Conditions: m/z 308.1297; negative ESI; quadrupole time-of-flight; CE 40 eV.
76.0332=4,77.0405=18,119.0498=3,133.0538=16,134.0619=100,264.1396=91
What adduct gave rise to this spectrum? [M-H]-
How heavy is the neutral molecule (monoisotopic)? 309.1365
Formulas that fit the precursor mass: C10H21FN5O3P (+1.2 ppm), C19H19NO3 (+1.6 ppm), C14H20ClN5O (+4.3 ppm); 31 CHNOPSFCl formulas within 10 ppm
What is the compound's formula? C19H19NO3
Main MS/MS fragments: 264.1396 C18H18NO-, 134.0619 C8H8NO-, 77.0405 C6H5-
Moieties: carboxylic acid, amide, benzene ring
Elucidated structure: N(C)(C(=O)c1ccc(C(=O)O)cc1)C1CCc2ccccc2C1
